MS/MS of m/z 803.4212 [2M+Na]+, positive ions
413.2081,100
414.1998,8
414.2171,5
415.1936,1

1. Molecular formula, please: C22H26N6O
2. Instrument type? Bruker timsTOF Pro 2
3. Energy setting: 40 eV
4. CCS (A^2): 272.7
